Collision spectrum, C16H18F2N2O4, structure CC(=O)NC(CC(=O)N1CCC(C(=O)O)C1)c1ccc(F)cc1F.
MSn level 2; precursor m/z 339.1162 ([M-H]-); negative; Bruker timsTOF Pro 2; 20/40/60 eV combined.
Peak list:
113.020 40 C6H3F2-
114.056 262 C5H8NO2-
137.041 62
139.036 30 C8H5F2-
160.057 25 C10H7FN-
162.036 165 C9H5FNO-
182.042 25 C9H6F2NO-
221.073 70 C11H10FN2O2-
224.052 29 C11H8F2NO2-
236.089 90 C13H12F2NO-
280.079 305 C14H12F2NO3-
339.116 999 C16H17F2N2O4-
